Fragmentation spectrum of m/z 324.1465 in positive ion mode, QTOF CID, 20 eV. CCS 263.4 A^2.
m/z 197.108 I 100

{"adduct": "[M+H]+", "neutral_mass": "323.1382", "formula": "C17H17N5O2", "precursor_ion": "C17H18N5O2+", "smiles": "COC(=O)c1ncn(Cc2nn(-c3ccccc3)c3c2CCC3)n1", "name": "methyl 1-({1-phenyl-1H,4H,5H,6H-cyclopenta[c]pyrazol-3-yl}methyl)-1H-1,2,4-triazole-3-carboxylate"}
